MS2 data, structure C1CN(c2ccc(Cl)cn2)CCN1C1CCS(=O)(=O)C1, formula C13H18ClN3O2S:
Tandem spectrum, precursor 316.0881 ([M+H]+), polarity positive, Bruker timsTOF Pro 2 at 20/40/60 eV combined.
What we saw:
strong (>30%): 155.0374 316.0891
medium (5-30%): 111.9953 119.0609 129.0220 153.0222 162.0588 181.0531
CCS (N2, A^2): 167.5
